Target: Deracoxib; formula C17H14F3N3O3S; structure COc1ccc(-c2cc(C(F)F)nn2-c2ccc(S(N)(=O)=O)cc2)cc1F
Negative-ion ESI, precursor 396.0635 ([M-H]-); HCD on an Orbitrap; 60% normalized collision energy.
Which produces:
# dominant, over 30%
136.020; 302.066
# intermediate, 5 to 30%
160.020; 226.035; 249.060; 250.054; 266.072; 276.057; 277.064; 296.063; 297.071; 316.069
